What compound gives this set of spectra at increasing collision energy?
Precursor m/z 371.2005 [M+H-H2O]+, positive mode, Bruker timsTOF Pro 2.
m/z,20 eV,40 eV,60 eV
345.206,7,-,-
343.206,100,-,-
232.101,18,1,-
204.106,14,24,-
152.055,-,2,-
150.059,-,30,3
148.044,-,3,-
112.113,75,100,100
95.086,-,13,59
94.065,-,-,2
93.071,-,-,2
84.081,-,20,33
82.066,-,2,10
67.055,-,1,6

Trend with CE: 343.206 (C17H31N2O3S+) dominant early, 112.113 (C7H14N+) dominant late.
FRAGMENTS: 343.206 C17H31N2O3S+; 232.101 C10H18NO3S+; 204.106 C9H18NO2S+; 150.059 C5H12NO2S+; 112.113 C7H14N+; 95.086 C7H11+; 84.081 C5H10N+
FORMULA: C18H32N2O5S
SMILES: CCCCS(=O)(=O)N1CCC(C(=O)NC2(C(=O)O)CCC(C)CC2)CC1
